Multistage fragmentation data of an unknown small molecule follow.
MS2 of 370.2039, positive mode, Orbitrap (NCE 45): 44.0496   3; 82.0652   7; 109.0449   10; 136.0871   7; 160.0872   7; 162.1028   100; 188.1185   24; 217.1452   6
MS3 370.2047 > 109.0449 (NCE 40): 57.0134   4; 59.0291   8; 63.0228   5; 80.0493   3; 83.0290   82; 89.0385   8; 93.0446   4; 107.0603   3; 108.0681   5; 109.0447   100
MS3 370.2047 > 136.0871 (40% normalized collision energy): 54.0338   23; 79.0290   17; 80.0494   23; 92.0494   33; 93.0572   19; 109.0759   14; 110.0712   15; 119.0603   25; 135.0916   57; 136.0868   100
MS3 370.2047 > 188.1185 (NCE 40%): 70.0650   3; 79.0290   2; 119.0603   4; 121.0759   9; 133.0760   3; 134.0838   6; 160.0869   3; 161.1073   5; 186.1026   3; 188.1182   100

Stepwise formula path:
C20H25FN5O+ -(C13H19N5O)-> C7H6F+
C20H25FN5O+ -(C13H15FN2O)-> C7H10N3+
C20H25FN5O+ -(C9H11FN2O)-> C11H14N3+
Adduct: [M+H]+
What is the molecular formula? C20H24FN5O
Connectivity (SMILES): O=C(CN1CCN(c2ccc(C3CC3)nn2)CC1)NCc1ccc(F)cc1
Name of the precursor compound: 2-[4-(6-cyclopropylpyridazin-3-yl)piperazin-1-yl]-N-[(4-fluorophenyl)methyl]acetamide
